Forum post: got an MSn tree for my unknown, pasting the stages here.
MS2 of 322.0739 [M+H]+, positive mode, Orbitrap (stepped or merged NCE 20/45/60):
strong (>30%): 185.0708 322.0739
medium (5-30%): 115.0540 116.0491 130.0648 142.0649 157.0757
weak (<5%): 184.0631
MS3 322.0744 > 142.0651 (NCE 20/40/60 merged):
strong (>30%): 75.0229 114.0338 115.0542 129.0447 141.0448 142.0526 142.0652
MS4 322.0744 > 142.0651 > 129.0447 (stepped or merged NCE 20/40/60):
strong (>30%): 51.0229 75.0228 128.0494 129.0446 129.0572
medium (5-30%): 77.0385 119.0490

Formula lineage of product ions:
C18H13ClN3O+ -(C8H5ClN2O)-> C10H8N+
1. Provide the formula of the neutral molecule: C18H12ClN3O
2. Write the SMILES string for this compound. Cc1cc(-c2nnc(-c3cccc(Cl)c3)o2)c2ccccc2n1
3. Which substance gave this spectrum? 4-[5-(3-chlorophenyl)-1,3,4-oxadiazol-2-yl]-2-methylquinoline
